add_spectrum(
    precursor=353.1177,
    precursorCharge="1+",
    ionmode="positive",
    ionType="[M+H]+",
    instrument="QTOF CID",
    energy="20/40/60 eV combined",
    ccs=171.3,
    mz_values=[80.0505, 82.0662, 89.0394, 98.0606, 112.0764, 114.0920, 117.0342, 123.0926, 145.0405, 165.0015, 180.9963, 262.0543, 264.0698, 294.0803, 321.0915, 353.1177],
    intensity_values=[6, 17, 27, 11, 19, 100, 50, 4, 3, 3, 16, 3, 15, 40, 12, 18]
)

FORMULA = C16H20N2O5S
FRAGMENTS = 294.0803 C14H16NO4S+; 117.0342 C8H5O+; 114.0920 C6H12NO+; 112.0764 C6H10NO+; 89.0394 C7H5+
SMILES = CNC(=O)C1(COC)CCCN1S(=O)(=O)c1cccc2ccoc12
